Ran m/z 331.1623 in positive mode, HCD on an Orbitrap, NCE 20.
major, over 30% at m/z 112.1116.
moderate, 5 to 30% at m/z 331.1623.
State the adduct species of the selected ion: [M+H]+. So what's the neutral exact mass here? 330.1555. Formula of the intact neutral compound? C16H21F3N2O2. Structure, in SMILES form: CC1(C)CCCNC1C(=O)NCc1ccccc1OC(F)(F)F.
